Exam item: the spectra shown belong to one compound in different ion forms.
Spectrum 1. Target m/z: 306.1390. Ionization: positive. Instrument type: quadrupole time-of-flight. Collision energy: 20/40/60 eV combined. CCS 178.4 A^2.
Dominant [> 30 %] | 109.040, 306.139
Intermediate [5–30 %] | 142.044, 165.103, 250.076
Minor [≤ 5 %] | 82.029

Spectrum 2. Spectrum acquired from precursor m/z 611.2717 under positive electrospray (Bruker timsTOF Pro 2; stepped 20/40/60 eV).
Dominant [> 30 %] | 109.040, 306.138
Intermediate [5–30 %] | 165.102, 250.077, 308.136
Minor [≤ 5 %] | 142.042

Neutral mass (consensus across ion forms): 305.1317 from 306.1390 as [M+H]+; 305.1322 from 611.2717 as [2M+H]+
{"formula": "C14H19N5OS", "fragments": "from the [2M+H]+ precursor, 306.138 C14H20N5OS+, 250.077 C10H12N5OS+, 165.102 C9H13N2O+, 142.042 C5H8N3S+, 109.040 C5H5N2O+", "smiles": "c1nn(C(C)(C)C)c(C)c1C(=O)Nc1nnc(C2CC2)s1", "name": "1-tert-butyl-N-(5-cyclopropyl-1,3,4-thiadiazol-2-yl)-5-methyl-1H-pyrazole-4-carboxamide"}
